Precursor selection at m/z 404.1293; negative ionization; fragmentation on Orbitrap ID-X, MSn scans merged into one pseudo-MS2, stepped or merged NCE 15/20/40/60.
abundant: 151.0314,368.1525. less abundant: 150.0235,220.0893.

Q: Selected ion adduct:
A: [M+Cl]-
Q: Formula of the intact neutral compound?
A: C19H20FN5O2
Q: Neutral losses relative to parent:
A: ClH (hydrogen chloride) to 368.1525
Q: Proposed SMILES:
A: O=C(c1n[nH]c2c1CCCC2)N1CCC(Nc2nc3c(F)cccc3o2)C1
